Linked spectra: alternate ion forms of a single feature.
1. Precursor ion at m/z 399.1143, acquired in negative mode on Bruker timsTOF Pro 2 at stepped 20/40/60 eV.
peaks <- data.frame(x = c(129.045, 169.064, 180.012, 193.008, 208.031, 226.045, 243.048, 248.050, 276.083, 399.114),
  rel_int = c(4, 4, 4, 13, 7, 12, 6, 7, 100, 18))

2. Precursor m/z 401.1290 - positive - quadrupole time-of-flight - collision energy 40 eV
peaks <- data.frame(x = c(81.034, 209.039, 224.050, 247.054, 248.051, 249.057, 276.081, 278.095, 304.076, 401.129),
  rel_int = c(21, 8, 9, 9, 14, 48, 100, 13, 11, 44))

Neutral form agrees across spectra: 400.1216 from 399.1143 as [M-H]-, 400.1217 from 401.1290 as [M+H]+.
Question: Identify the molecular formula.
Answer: C19H20N4O4S
Question: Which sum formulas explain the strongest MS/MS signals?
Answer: from the [M-H]- precursor, 276.083 C13H14N3O2S-, 248.050 C11H10N3O2S-, 226.045 C12H8N3S-, 208.031 C9H8N2O2S-, 193.008 C8H5N2O2S-
Question: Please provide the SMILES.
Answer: CS(=O)(=O)c1ccc2ncnc(N3CCCC3C(=O)NCc3ccco3)c2c1
